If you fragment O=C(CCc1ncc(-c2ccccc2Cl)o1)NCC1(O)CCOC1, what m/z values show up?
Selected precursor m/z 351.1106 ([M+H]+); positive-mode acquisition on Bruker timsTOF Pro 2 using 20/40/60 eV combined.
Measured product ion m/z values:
-----
(83.0502 28) "C5H7O+"
(137.0162 98)
(151.0317 7)
(192.0219 62) "C10H7ClNO+"
(206.0378 8) "C11H9ClNO+"
(234.0327 100) "C12H9ClNO2+"
(333.1010 42) "C17H18ClN2O3+"
(351.1113 73) "C17H20ClN2O4+"
-----
